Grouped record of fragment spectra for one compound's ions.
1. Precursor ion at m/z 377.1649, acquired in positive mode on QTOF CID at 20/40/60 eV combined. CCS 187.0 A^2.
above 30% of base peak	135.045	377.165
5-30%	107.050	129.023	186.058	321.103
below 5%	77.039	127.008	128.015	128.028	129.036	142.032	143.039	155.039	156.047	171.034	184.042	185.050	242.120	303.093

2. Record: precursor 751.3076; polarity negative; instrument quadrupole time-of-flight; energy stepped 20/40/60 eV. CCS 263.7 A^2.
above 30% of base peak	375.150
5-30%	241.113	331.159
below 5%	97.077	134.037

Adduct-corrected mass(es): 376.1576 from 377.1649 as [M+H]+; 376.1574 from 751.3076 as [2M-H]-.
Question: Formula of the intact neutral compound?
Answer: C18H24N4O3S
Question: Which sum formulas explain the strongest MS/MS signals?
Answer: from the [M+H]+ precursor, 321.103 C14H17N4O3S+; 303.093 C14H15N4O2S+; 135.045 C8H7O2+; 107.050 C7H7O+
Question: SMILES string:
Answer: CC(C)Cn1c(SCc2ccc(C(=O)O)cc2)nnc1N1CCOCC1
